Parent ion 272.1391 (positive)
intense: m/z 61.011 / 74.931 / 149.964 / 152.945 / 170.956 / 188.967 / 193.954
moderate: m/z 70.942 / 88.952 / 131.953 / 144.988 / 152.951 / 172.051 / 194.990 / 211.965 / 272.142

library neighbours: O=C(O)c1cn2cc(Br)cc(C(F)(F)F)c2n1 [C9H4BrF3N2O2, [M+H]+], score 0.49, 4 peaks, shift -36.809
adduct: [M+H-H2O]+
neutral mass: 289.1426
candidate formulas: C15H19N3O3 (-0.9 ppm), C12H23ClF3NO (+1.3 ppm), C7H21ClFN7O2 (-1.9 ppm), C10H20ClN7O (+2.1 ppm); 12 CHNOPSFCl formulas within 5 ppm
formula: C15H19N3O3
smiles: c1(=O)c(C(=O)NC(C)(C)CO)nn(CC)c2ccccc12
instrument: Orbitrap ID-X, MSn scans merged into one pseudo-MS2
collision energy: stepped or merged NCE 20/30/40/60
